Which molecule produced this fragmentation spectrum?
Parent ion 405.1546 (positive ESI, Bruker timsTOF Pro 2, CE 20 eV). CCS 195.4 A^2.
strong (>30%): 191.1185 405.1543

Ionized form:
[M+H]+
Identify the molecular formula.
C20H19F3N4O2
Q: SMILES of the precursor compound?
c1(CN2CCN(c3ccccc3O)CC2)nc(-c2cccc(C(F)(F)F)c2)no1
